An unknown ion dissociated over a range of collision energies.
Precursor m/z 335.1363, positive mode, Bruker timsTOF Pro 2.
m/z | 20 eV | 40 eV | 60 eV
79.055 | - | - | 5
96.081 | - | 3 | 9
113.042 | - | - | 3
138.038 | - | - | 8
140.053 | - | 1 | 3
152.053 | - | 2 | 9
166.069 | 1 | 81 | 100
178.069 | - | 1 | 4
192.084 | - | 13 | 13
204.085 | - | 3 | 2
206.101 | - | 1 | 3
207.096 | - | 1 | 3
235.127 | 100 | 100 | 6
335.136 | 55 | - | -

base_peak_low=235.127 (C13H19N2S+); base_peak_high=166.069 (C9H12NS+)
Adduct: [M+H]+
Fragments: 235.127 C13H19N2S+; 192.084 C11H14NS+; 166.069 C9H12NS+
Formula: C16H22N4S2
Smiles: c12nc(C3CCCN(Cc4nnc(C)s4)C3)sc1CCCC2
